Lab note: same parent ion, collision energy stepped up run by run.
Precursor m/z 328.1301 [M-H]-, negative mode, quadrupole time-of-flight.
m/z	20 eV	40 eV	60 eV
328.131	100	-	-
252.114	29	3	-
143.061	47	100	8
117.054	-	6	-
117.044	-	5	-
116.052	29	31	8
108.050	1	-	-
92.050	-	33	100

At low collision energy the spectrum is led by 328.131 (C17H18N3O4-); at high energy, 92.050 (C6H6N-) takes over.
{"formula": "C17H19N3O4", "smiles": "c1cn(-c2ccccc2)nc1C(=O)N1CC(OC)CC1(C)C(=O)O"}
